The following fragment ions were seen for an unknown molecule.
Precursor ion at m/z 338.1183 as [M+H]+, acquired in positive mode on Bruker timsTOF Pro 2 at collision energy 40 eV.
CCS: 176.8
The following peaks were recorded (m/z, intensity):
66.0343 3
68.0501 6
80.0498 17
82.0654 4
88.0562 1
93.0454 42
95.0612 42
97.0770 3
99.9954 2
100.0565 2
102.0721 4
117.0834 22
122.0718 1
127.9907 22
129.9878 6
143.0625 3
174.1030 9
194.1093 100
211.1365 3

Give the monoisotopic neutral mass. 337.1106
Which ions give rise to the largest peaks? 194.1093 C10H13FN3+; 127.9907 C5H3ClNO+; 117.0834 C5H10FN2+
Ion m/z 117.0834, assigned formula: C5H10FN2+
Lost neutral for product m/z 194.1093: C5H5ClN2O
Provide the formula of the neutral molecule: C15H17ClFN5O
Hydrogen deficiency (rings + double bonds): 9
List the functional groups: amide, tertiary amine, pyrrolidine, pyrimidine, aryl chloride
2D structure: n1cncc(CN2CC(F)CC2CNC(=O)c2cc(Cl)c[nH]2)c1
